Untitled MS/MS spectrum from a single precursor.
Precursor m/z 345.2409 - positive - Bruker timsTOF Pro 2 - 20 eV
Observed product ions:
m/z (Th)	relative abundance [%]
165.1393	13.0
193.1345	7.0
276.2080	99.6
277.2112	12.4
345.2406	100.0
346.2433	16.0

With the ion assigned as [M+H]+, the free molecule has mass 345.2409 - 1.0073 = 344.2336.
10 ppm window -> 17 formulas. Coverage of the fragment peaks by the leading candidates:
C15H29FN6O2 +0.1 ppm, 81%
C16H33N4O2P -1.4 ppm, 81%
C17H33ClN4O -1.9 ppm, 81%
C18H28N6O +3.4 ppm, 89%
C18H28N6O was retained as the molecular formula: +3.4 ppm, RDBE 8, best fragment agreement.
Given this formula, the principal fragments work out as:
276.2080 C16H26N3O+, loss of C2H3N3
193.1345 C11H17N2O+, loss of C7H12N4
165.1393 C10H17N2+, loss of C8H12N4O
Best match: C(C(=O)N1CCCC1Cn1ccnn1)c1c(C)nn(CC(C)C)c1C [C18H28N6O]
Chiral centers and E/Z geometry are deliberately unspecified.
